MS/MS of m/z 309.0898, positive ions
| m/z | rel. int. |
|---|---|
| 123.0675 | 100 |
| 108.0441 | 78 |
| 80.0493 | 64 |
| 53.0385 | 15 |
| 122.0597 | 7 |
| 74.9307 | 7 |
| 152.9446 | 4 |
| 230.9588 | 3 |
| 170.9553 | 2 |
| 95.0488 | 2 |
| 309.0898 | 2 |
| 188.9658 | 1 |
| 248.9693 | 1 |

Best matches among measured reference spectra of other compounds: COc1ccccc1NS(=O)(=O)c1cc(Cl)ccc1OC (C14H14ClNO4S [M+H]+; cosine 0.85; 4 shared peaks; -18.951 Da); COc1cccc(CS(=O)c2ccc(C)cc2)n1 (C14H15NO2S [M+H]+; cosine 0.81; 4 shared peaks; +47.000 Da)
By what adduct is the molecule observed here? [M+H]+
Determine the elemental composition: C14H16N2O4S
Give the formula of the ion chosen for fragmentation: C14H17N2O4S+
Which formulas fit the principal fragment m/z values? 123.0675 C7H9NO+, 122.0597 C7H8NO+, 108.0441 C6H6NO+, 80.0493 C5H6N+
Putative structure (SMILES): COc1ccc(NS(=O)(=O)c2cc(N)ccc2OC)cc1
Instrument: Orbitrap ID-X, MSn scans merged into one pseudo-MS2
Collision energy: merged NCE 15/20/40/60
